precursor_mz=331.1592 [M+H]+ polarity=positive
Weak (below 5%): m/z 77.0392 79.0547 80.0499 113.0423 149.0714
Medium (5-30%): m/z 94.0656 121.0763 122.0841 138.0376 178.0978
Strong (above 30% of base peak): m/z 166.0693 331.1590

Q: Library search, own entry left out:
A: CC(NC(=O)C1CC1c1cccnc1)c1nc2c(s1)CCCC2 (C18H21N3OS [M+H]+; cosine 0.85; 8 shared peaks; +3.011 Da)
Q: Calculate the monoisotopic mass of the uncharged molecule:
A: 330.1514
Q: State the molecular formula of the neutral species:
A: C17H22N4OS
Q: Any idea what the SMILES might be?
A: CN(C)c1cc(C(=O)NCCc2nc3c(s2)CCCC3)ccn1
Q: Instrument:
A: Bruker timsTOF Pro 2
Q: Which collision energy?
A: 20/40/60 eV combined
Q: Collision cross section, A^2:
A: 186.9
